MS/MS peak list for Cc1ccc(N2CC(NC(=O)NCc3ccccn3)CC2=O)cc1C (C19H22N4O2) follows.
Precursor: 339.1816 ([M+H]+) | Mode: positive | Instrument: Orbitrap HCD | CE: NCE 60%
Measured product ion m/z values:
65.0386 (4), 92.0495 (9), 105.0699 (3), 109.0760 (82), 110.0601 (100), 131.0730 (2), 132.0808 (3), 135.0553 (14), 145.0887 (6), 146.0965 (7), 160.1122 (9), 188.1071 (33)
